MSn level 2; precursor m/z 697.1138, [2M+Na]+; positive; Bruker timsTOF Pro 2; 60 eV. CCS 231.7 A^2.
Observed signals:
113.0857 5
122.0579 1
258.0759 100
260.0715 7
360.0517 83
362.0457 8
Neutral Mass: 337.0618
Formula: C13H17F2NO3S2
Fragments: 258.0759 C12H14F2NOS+
Rdbe: 5
Name: 2-[(3,4-difluorophenyl)sulfanyl]-N-(1-methanesulfonylpropan-2-yl)-N-methylacetamide
Smiles: CC(CS(C)(=O)=O)N(C)C(=O)CSc1ccc(F)c(F)c1
